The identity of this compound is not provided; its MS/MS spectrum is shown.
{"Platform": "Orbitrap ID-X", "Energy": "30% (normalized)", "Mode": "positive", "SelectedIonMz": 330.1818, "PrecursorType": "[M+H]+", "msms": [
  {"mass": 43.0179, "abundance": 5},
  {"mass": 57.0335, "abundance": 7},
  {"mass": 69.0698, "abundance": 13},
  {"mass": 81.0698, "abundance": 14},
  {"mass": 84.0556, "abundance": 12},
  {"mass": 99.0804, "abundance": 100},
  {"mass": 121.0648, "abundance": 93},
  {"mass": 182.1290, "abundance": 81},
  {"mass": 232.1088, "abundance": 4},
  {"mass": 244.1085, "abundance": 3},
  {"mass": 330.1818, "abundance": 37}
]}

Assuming [M+H]+, subtracting the adduct gives 330.1818 - 1.0073 = 329.1745 Da for the neutral.
Exam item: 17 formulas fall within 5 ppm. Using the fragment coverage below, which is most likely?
C11H23N9OS -0.3 ppm, 100%
C15H24FN3O4 -1.7 ppm, 99%
C18H23N3O3 +1.8 ppm, 100%
C13H24ClN7O +4.4 ppm, 100%
C12H24N7O2P +4.9 ppm, 99%
Candidate C18H23N3O3 preferred (+1.8 ppm, RDBE 9); candidates such as C11H23N9OS achieve the same coverage only with more heteroatom kinds.
Candidate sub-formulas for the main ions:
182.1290 C9H16N3O+, loss of C9H8O2
121.0648 C8H9O+, loss of C10H15N3O2
99.0804 C6H11O+, loss of C12H13N3O2
81.0698 C6H9+, loss of C12H15N3O3
69.0698 C5H9+, loss of C13H15N3O3
Q: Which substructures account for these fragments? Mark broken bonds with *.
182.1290 *Nc1cnn(CC2CCOCC2)c1
121.0648 *Cc1ccccc1OC
99.0804 *CC1CCOCC1
Solution: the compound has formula C18H23N3O3 and SMILES O1CCC(Cn2cc(NC(=O)Cc3ccccc3OC)cn2)CC1.
